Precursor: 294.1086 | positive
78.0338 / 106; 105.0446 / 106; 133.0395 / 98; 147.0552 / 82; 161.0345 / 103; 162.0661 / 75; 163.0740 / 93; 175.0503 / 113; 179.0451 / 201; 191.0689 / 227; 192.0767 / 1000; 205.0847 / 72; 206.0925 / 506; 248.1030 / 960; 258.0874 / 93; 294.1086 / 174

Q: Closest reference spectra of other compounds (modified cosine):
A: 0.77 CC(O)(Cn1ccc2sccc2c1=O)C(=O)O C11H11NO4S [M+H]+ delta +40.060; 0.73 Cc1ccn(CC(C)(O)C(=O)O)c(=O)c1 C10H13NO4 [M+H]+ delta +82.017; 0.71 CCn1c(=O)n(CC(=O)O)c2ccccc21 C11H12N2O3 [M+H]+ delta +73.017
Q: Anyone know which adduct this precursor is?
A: [M+H]+
Q: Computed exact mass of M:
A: 293.1012
Q: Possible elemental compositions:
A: C13H15N3O5 (+0.5 ppm), C13H21ClFNOS (-1.1 ppm), C8H16ClN7O3 (+3.4 ppm), C6H18ClF2N7S (+4.2 ppm), C16H14F3NO (-4.9 ppm); 17 CHNOPSFCl formulas within 5 ppm
Q: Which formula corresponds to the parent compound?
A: C13H15N3O5
Q: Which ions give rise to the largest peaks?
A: 248.1030 C12H14N3O3+; 206.0925 C10H12N3O2+; 192.0767 C9H10N3O2+; 191.0689 C9H9N3O2+; 175.0503 C9H7N2O2+
Q: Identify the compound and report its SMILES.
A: Cc1cc(C(=O)NCC(C)(O)C(=O)O)c2c(C)noc2n1
Q: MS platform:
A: Orbitrap ID-X, MSn scans merged into one pseudo-MS2
Q: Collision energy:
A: stepped or merged NCE 20/30/40/60
